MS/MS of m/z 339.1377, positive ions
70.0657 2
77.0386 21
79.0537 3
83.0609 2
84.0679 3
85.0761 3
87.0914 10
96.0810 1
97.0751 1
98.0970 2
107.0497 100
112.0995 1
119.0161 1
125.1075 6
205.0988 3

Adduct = [M+H]+
Neutral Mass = 338.1300
Formula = C16H22N2O4S
Fragments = 205.0988 C11H13N2O2+; 125.1075 C7H13N2+; 107.0497 C7H7O+; 87.0914 C4H11N2+; 79.0537 C6H7+; 77.0386 C6H5+
Name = 3-{4-[2-(4-hydroxyphenyl)acetyl]piperazin-1-yl}-1lambda6-thiolane-1,1-dione
Smiles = O=C(Cc1ccc(O)cc1)N1CCN(C2CCS(=O)(=O)C2)CC1
Instrument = Bruker timsTOF Pro 2
Collision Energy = 60 eV
Ccs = 178.0
